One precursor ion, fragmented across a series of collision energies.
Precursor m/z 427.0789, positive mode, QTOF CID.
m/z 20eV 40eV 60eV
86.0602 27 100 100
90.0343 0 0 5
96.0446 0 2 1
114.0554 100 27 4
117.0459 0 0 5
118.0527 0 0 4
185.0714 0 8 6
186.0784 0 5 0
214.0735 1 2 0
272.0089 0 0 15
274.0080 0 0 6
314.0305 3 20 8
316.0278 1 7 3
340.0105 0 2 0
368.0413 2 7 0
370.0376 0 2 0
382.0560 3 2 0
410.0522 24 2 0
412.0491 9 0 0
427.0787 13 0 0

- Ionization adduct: [M+H]+
- Fragmentation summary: 410.0522 C18H12ClF3N3O3+; 314.0305 C13H8ClF3N3O+; 86.0602 C4H8NO+
- Which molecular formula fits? C18H14ClF3N4O3
- Which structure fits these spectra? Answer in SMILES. NC(=O)CCCc1nc(-c2ccc(Oc3ncc(C(F)(F)F)cc3Cl)cc2)no1
